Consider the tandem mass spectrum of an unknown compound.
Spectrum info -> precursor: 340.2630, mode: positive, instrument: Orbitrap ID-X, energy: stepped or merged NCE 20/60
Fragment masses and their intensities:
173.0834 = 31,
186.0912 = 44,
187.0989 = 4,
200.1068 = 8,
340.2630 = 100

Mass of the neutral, [M+H]+ basis: 340.2630 - 1.0073 = 339.2557 Da
Accurate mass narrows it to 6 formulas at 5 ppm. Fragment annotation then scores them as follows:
C23H33NO -1.4 ppm, 100%
C15H35ClFN5 -2.3 ppm, 60%
C18H33F4N +2.4 ppm, 0%
C16H30FN7 +3.1 ppm, 0%
Selected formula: C23H33NO (error -1.4 ppm, RDBE 8).
Consistent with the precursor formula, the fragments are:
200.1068 C13H14NO+, loss of C10H20
187.0989 C12H13NO+, loss of C11H21
186.0912 C12H12NO+, loss of C11H22
173.0834 C11H11NO+, loss of C12H23
Classification: Organoheterocyclic compounds / Quinolines and derivatives
Everything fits Evocarpine, C23H33NO, SMILES CCCCC=CCCCCCCCc1cc(=O)c2ccccc2n1C.
